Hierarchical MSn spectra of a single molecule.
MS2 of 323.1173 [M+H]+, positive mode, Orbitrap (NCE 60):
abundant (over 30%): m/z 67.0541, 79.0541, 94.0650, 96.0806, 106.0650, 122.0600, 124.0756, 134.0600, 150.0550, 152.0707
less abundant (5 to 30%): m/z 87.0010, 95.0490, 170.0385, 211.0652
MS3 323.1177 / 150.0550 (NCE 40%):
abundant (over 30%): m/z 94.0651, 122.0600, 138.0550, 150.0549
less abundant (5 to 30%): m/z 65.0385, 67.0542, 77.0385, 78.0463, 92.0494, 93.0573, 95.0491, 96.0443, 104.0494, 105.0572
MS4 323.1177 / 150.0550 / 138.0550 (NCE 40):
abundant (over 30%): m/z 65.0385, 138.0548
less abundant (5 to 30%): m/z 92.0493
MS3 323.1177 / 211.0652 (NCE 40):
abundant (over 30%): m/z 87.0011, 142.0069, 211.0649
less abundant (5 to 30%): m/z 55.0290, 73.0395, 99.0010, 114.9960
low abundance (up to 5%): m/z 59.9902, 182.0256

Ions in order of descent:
C14H19N4O3S+, minus C6H11N3OS gives C8H8NO2+, minus C gives C7H8NO2+
C14H19N4O3S+, minus C6H8O2 gives C8H11N4OS+
Q: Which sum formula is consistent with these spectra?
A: C14H18N4O3S
Q: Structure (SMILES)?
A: CCCc1nnc(NC(=O)c2coc(C3CCOCC3)n2)s1
